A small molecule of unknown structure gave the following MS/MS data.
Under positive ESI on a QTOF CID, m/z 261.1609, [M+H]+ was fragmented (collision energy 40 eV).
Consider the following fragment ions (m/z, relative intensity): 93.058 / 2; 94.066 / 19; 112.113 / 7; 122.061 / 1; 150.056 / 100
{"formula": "C15H20N2O2", "name": "4,6-dimethyl-3-{octahydrocyclopenta[c]pyrrole-2-carbonyl}-1,2-dihydropyridin-2-one", "smiles": "Cc1cc(C)c(C(=O)N2CC3CCCC3C2)c(=O)[nH]1"}
